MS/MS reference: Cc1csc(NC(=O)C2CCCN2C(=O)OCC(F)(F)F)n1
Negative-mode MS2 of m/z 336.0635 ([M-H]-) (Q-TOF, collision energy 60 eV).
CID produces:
68.9959	589	CF3-
70.9959	168
98.0069	90	C4H4NS-
99.0062	74	C2H2F3O-
112.0101	135	C4H4N2S-
136.0156	408
136.0515	999
208.0190	127	C8H6N3O2S-
